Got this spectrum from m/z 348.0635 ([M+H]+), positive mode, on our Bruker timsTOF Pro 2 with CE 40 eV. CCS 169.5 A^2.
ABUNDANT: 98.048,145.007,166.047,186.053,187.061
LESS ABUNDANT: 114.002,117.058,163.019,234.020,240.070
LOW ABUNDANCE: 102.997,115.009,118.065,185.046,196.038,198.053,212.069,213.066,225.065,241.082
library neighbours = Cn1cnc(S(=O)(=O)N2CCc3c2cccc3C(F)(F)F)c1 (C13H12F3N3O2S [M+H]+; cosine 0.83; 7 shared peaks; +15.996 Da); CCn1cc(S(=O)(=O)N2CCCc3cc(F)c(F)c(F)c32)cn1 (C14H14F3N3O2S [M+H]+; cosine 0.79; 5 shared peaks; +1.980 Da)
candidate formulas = C8H16ClF2N7S2 (-0.9 ppm), C13H12F3N3O3S (+3.1 ppm), C18H9N3O5 (+5.8 ppm), C10H13N5O7S (+7.6 ppm); 107 CHNOPSFCl formulas within 10 ppm
formula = C13H12F3N3O3S
precursor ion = C13H13F3N3O3S+
fragments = 234.020 C9H7F3NOS+; 186.053 C9H7F3N+; 98.048 C4H6N2O+
smiles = O=S(=O)(c1c(N)noc1C)N1CCc2c1cccc2C(F)(F)F
name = 5-methyl-4-{[4-(trifluoromethyl)-2,3-dihydro-1H-indol-1-yl]sulfonyl}-1,2-oxazol-3-amine
